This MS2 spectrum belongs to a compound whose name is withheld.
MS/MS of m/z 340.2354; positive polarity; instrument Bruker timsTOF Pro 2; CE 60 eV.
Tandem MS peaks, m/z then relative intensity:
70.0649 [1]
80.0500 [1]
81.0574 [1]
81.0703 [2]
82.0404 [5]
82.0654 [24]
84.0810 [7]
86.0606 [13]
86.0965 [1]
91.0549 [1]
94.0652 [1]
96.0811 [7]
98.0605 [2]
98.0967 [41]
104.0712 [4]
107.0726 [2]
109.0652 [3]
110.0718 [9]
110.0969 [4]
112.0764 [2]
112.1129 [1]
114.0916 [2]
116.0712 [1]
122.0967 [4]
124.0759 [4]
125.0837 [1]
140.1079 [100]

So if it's [M+H]+, the molecule itself is 340.2354 - 1.0073 = 339.2281 Da.
formula_candidates=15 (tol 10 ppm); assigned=C16H29N5O3; error=+3.2 ppm; rdbe=5
Fragment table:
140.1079 C8H14NO+, loss of C8H16N4O2
110.0718 C5H8N3+, loss of C11H22N2O3
104.0712 C4H10NO2+, loss of C12H20N4O
98.0967 C6H12N+, loss of C10H18N4O3
96.0811 C6H10N+, loss of C10H20N4O3
86.0606 C4H8NO+, loss of C12H22N4O2
84.0810 C5H10N+, loss of C11H20N4O3
82.0654 C5H8N+, loss of C11H22N4O3
82.0404 C3H4N3+, loss of C13H26N2O3
The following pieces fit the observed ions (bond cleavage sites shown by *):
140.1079 *CC1CN(C*)CC(C)(C)O1
110.0718 *Cc1ncnn1CC
104.0712 *OCC(=O)N(C)C
86.0606 *CC(=O)N(C)C
Result: 2-({4-[(1-ethyl-1H-1,2,4-triazol-5-yl)methyl]-6,6-dimethylmorpholin-2-yl}methoxy)-N,N-dimethylacetamide | C16H29N5O3 | CCn1ncnc1CN1CC(COCC(=O)N(C)C)OC(C)(C)C1
